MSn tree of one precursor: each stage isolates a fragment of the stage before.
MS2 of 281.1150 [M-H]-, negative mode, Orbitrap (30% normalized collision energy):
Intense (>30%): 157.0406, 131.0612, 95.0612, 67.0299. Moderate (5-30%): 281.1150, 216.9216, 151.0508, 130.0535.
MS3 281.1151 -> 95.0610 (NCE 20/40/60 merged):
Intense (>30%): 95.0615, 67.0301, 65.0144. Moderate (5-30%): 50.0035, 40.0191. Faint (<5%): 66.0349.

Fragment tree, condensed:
C14H13N6O- -(C9H6N4O)-> C5H7N2-
FORMULA: C14H14N6O
SMILES: CCn1cc(C(=O)Nc2ccc(-n3ccnn3)cc2)cn1
NAME: 1-ethyl-N-[4-(1H-1,2,3-triazol-1-yl)phenyl]-1H-pyrazole-4-carboxamide
